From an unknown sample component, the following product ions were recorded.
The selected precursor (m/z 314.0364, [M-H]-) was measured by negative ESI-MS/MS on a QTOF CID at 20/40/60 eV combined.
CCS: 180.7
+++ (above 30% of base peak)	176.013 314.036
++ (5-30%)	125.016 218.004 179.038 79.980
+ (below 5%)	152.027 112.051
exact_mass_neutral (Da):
315.0444
Best-matching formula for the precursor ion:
C12H13ClN3O3S-
Formula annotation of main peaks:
218.004 C8H9ClNO2S-; 176.013 C4H6N3O3S-; 125.016 C7H6Cl-; 79.980 H2NO2S-
Looking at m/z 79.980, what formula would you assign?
H2NO2S-
Anyone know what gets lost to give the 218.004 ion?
C4H4N2O
Formula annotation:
C12H14ClN3O3S
How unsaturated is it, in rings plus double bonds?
7
Which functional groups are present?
sulfonamide, benzene ring, aryl chloride
Predicted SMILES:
c1ccc(Cl)cc1CCNS(=O)(=O)c1c(N)noc1C
